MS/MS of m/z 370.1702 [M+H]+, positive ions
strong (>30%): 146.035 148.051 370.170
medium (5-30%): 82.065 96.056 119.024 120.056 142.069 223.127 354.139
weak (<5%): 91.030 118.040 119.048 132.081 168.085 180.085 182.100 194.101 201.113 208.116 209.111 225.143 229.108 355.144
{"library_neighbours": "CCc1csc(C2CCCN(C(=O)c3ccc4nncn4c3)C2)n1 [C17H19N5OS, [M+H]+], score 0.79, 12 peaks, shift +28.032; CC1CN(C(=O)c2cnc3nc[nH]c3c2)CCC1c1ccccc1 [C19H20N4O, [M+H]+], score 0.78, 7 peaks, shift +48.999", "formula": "C19H23N5OS", "rdbe": "11", "smiles": "CC(C)(C)c1csc(C2CCN(C(=O)c3ccc4nncn4c3)CC2)n1", "name": "4-(4-tert-butyl-1,3-thiazol-2-yl)-1-{[1,2,4]triazolo[4,3-a]pyridine-6-carbonyl}piperidine", "instrument": "Bruker timsTOF Pro 2", "collision_energy": "40 eV", "ccs": "199.6"}
